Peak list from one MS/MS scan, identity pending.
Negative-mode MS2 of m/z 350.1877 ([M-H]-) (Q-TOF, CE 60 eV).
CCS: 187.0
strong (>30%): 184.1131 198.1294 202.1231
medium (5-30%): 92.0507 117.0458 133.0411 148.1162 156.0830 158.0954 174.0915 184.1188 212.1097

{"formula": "C21H25N3O2", "smiles": "Cc1cccc(C(C)C)c1NC(=O)C1CC(=O)N(Cc2ccccn2)C1"}
